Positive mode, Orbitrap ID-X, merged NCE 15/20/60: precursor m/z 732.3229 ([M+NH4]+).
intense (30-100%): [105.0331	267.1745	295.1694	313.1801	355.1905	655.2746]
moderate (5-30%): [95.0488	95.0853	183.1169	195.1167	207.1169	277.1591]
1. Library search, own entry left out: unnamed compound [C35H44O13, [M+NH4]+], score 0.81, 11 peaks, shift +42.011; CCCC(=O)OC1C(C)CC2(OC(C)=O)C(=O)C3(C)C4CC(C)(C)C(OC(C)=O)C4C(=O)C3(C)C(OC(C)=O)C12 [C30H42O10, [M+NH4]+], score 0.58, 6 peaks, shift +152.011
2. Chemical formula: C37H46O14
3. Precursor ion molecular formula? C37H50NO14+
4. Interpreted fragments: 655.2746 C35H43O12+, 105.0331 C7H5O+, 95.0853 C7H11+, 95.0488 C6H7O+
5. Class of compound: Hexacarboxylic acids and derivatives
6. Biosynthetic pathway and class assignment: Terpenoids; Diterpenoids; Segetane diterpenoids
7. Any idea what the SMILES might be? CC(=O)OCC(=O)OC1C2C(OC(=O)c3ccccc3)C(C)CC2(O)C(OC(C)=O)C2(C)C3CC(C)(C)C(=O)C3CC1(OC(C)=O)C2OC(C)=O
8. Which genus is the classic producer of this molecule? Euphorbia
